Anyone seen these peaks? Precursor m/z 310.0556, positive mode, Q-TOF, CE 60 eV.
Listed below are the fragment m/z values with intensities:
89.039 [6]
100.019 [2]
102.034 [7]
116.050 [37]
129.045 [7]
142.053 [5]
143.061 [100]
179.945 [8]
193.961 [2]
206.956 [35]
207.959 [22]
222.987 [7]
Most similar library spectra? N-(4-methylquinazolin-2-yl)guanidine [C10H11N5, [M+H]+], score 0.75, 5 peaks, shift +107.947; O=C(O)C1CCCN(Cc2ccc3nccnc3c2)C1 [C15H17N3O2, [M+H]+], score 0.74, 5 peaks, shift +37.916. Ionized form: [M+H]+. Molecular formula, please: C13H16BrN3O. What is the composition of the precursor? C13H17BrN3O+. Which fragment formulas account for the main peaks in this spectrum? 206.956 C8H4BrN2+, 179.945 C7H3BrN+, 143.061 C9H7N2+, 116.050 C8H6N+, 102.034 C7H4N+. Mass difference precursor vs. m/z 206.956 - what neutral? C5H13NO. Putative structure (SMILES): CC(C)NC(=O)CN(C)c1ccc(C#N)cc1Br.
